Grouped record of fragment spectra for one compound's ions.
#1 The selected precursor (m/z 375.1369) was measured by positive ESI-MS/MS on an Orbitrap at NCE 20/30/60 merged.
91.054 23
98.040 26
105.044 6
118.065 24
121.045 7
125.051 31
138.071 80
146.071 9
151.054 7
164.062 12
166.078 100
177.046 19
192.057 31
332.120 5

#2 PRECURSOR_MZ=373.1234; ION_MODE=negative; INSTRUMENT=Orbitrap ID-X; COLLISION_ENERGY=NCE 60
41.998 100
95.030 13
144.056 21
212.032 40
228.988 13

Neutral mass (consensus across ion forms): 374.1296 from 375.1369 as [M+H]+, 374.1307 from 373.1234 as [M-H]-
Question: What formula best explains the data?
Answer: C17H16F2N6O2
Question: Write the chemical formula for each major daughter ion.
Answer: from the [M+H]+ precursor, 177.046 C9H6FN2O+, 138.071 C8H9FN+, 125.051 C6H6FN2+, 118.065 C8H8N+, 91.054 C7H7+
Question: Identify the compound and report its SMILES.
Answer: Cc1nnnn1-c1cc(NC(=O)NCC(O)c2ccc(F)cc2)ccc1F
